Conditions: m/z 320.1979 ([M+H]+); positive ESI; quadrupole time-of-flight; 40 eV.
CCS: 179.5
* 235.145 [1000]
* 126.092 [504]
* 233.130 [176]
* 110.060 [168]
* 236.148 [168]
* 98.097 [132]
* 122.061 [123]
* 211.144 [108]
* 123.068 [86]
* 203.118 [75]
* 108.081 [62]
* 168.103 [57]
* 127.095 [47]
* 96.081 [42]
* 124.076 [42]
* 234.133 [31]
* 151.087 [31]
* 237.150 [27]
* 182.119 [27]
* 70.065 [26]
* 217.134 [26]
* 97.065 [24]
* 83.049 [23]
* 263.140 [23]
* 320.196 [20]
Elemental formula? C17H25N3O3. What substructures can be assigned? amide; alcohol; methoxy; tertiary amine; pyridine; piperidine. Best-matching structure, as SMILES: COc1ccnc(CN2CCC(C(O)C(=O)NC3CC3)CC2)c1.
